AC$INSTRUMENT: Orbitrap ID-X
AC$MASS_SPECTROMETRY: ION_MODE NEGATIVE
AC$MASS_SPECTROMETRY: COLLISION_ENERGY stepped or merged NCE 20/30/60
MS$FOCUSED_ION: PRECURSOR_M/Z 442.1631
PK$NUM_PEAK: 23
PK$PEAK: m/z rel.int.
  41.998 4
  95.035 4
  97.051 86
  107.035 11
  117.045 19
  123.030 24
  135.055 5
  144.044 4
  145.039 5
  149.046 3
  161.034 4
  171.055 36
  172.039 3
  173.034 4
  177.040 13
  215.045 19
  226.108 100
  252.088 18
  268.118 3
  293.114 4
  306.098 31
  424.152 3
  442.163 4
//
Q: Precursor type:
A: [M-H]-
Q: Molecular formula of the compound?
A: C23H21N7O3
Q: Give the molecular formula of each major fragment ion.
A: 306.098 C16H12N5O2-, 252.088 C13H10N5O-, 215.045 C11H7N2O3-, 145.039 C6H3N5-, 135.055 C5H5N5-
Q: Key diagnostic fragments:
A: 41.998 = cyanate
Q: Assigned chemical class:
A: Organoheterocyclic compounds / Benzodiazepines
Q: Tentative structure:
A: c12ccccc1C(=O)NC(CC(=O)Nc1n[nH]c(CCc3c[nH]c4ccccc34)n1)C(=O)N2
